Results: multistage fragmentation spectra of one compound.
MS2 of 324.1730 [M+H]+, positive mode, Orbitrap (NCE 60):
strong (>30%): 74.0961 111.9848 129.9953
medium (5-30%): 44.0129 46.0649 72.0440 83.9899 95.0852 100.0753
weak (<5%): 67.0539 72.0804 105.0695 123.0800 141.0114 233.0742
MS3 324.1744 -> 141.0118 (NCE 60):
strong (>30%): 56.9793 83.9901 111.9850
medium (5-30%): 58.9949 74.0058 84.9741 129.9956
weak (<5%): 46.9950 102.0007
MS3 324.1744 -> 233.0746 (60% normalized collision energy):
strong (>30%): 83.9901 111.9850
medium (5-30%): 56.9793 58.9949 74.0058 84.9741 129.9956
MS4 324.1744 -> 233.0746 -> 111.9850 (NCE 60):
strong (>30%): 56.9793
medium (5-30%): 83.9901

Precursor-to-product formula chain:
C16H26N3O2S+ -(C11H21NO)-> C5H5N2OS+
C16H26N3O2S+ -(C4H13NO)-> C12H13N2OS+ -(C8H11N)-> C4H2NOS+
Formula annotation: C16H25N3O2S. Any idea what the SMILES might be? C(C)N(CC)C(=O)CCC1CCN(C(=O)c2ccsn2)CC1.
